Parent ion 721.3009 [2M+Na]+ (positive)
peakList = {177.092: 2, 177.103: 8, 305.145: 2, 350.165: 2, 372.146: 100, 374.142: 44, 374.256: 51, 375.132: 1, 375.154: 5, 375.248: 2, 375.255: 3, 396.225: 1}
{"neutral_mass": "349.1557", "formula": "C18H24ClN3O2", "precursor_ion": "C36H48Cl2N6NaO4+", "smiles": "c1cccc(Cl)c1C(=O)N1CCC(C(N)=O)(N2CCCCC2)CC1", "instrument": "Bruker timsTOF Pro 2", "collision_energy": "40 eV", "ccs": "267.0"}
